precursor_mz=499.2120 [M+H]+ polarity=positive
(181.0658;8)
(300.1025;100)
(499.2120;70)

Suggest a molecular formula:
C32H26N4O2
What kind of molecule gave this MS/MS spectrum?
Anilides
What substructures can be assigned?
amide, benzene ring, imidazole
Canonical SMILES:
Cc1nc2c([nH]1)CCN(C(=O)c1ccc(NC(=O)c3ccccc3-c3ccccc3)cc1)c1ccccc1-2
Title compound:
Conivaptan
Which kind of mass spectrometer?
Orbitrap ID-X
Energy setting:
NCE 20%
